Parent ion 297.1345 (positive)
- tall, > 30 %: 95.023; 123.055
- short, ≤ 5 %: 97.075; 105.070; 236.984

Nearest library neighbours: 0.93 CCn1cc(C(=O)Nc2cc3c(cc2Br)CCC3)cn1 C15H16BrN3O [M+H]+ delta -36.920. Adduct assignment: [M+H]+. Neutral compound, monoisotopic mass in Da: 296.1273. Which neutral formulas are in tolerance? C16H16N4O2 (-0.3 ppm), C8H18ClFN8O (-1.3 ppm), C11H16F4N4O (+4.1 ppm), C9H13FN10O (+4.9 ppm); 17 CHNOPSFCl formulas within 5 ppm. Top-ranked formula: C16H16N4O2. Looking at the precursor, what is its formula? C16H17N4O2+. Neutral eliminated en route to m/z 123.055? C10H10N2O. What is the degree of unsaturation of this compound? 11. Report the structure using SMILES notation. CCn1cc(C(=O)Nc2cc(-c3ncco3)ccc2C)cn1. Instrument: Orbitrap ID-X. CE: NCE 45.
